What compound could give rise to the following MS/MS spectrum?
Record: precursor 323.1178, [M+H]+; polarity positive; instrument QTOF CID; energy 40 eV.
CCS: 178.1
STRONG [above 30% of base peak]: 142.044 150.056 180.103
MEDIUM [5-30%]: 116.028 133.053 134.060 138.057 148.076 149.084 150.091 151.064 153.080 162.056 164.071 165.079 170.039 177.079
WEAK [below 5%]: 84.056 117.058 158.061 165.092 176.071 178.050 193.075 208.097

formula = C14H18N4O3S
smiles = COc1ccc(OC)c(NC(=O)C(C)Sc2nncn2C)c1
name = N-(2,5-dimethoxyphenyl)-2-[(4-methyl-4H-1,2,4-triazol-3-yl)sulfanyl]propanamide
